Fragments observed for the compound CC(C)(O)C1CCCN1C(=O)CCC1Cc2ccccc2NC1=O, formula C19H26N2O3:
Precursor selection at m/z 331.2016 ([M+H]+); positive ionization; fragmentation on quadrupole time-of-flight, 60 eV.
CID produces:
over 30%: 132.0453 146.0610 174.0921. 5 to 30%: 112.1130 118.0659 128.0505 130.0660 146.0972 158.0610. up to 5%: 77.0395 95.0866 104.0509 106.0661 117.0585 132.0815 156.0816.
Ion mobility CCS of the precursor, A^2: 180.5
